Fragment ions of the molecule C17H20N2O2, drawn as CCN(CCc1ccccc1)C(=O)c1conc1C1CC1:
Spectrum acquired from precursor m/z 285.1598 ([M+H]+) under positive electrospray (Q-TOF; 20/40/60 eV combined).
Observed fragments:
mz,intensity
68.014,247
77.039,181
79.055,136
80.051,52
103.055,140
105.070,676
108.045,429
136.040,999
150.128,128
285.160,387
Collision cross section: 163.4
